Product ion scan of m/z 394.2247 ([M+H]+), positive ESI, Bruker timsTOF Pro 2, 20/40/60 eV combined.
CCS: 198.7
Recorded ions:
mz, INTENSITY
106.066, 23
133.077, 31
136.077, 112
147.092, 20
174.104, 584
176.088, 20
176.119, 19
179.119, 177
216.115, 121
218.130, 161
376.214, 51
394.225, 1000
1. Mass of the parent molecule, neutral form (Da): 393.2165
2. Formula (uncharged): C22H27N5O2
3. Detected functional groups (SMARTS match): amide, phenol, aniline nitrogen, benzene ring, piperazine, pyrazole, pyrimidine
4. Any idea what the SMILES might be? Cc1cc2nc(C)c(CCC(=O)N3CCN(c4ccccc4O)CC3)c(C)n2n1
